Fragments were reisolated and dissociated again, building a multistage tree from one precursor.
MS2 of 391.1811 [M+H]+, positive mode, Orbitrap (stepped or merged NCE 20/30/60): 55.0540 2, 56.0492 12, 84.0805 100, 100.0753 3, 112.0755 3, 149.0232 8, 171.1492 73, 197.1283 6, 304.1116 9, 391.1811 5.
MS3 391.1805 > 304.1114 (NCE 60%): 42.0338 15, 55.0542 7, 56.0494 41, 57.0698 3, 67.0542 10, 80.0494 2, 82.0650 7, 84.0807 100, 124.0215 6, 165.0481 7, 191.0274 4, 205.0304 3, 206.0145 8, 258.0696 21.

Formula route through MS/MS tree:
C19H27N4O3S+ -(C4H9NO)-> C15H18N3O2S+
Elemental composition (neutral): C19H26N4O3S
Predicted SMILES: COc1cc2nc(C)sc2cc1NC(=O)N1CCCC1CN1CCOCC1
